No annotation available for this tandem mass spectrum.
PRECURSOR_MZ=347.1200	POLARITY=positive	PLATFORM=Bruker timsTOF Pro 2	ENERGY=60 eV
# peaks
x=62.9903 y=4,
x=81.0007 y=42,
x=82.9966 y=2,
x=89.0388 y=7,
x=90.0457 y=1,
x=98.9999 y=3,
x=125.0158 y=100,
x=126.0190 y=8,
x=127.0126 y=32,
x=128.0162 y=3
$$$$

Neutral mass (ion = [M+H]+): 347.1200 - 1.0073 = 346.1127 Da.
Formula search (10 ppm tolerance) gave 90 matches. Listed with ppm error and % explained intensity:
C13H22N4O3S2 -1.8 ppm, 100%
C11H16F2N8OS -2.5 ppm, 100%
C15H23ClN2O3S +2.7 ppm, 100%
Both C15H23ClN2O3S and C13H22N4O3S2 annotate the same product ions, yet the formula is C15H23ClN2O3S (+2.7 ppm, RDBE 5).
Main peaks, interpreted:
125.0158 C7H6Cl+, loss of C8H18N2O3S; chlorobenzyl
89.0388 C7H5+, loss of C8H19ClN2O3S
81.0007 CH5O2S+, loss of C14H19ClN2O
62.9903 CH3OS+, loss of C14H21ClN2O2
Conclusion: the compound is C(CC)(NC(=O)NC(C)CCS(C)(=O)=O)c1ccc(Cl)cc1, formula C15H23ClN2O3S.
